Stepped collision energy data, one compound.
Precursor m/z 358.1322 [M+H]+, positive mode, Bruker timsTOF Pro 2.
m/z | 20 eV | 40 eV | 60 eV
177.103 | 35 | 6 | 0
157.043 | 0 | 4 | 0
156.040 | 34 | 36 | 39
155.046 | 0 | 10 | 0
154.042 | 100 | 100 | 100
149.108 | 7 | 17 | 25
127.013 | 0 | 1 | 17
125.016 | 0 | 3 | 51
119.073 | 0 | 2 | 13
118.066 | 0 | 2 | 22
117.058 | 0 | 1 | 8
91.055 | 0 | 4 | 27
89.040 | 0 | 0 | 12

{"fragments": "177.103 C10H13N2O+, 154.042 C8H9ClN+, 149.108 C9H13N2+, 125.016 C7H6Cl+, 119.073 C8H9N+, 118.066 C8H8N+, 91.055 C7H7+, 89.040 C7H5+", "formula": "C19H20ClN3O2", "smiles": "Cc1ccc(Cl)cc1NCC(=O)N1c2ccccc2NC(=O)C1(C)C"}
